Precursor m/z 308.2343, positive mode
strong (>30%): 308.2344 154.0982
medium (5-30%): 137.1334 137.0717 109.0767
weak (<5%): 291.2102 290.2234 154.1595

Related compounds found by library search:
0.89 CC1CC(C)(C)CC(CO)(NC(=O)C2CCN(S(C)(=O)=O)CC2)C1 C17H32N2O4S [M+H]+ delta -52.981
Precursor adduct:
[M+H]+
Which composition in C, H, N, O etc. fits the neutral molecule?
C17H29N3O2
SMILES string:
Cc1n[nH]c(C)c1CC(=O)NC1(CO)CC(C)CC(C)(C)C1
Which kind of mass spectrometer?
Bruker timsTOF Pro 2
Which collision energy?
20 eV
